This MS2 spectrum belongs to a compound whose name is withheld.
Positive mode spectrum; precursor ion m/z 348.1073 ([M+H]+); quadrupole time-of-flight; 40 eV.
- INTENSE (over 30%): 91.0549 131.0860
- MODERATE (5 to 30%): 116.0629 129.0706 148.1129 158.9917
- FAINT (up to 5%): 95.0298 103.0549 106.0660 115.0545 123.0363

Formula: C18H18FNO3S
Rdbe: 10
Groups: amide, benzene ring, aryl fluoride
Smiles: O=C(CS(=O)(=O)c1ccccc1F)NC(c1ccccc1)C1CC1
Name: N-[cyclopropyl(phenyl)methyl]-2-(2-fluorobenzenesulfonyl)acetamide
